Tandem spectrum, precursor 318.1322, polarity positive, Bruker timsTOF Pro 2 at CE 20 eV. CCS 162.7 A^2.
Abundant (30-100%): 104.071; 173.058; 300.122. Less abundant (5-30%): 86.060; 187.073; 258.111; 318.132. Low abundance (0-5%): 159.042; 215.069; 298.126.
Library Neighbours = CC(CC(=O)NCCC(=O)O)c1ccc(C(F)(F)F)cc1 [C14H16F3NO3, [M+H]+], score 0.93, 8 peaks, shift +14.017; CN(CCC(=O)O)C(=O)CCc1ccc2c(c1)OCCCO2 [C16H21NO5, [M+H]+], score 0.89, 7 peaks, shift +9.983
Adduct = [M+H]+
Formula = C15H18F3NO3
Precursor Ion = C15H19F3NO3+
Fragments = 300.122 C15H17F3NO2+; 173.058 C9H8F3+; 104.071 C4H10NO2+
Smiles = CC(CC(=O)N(C)CCC(=O)O)c1cccc(C(F)(F)F)c1
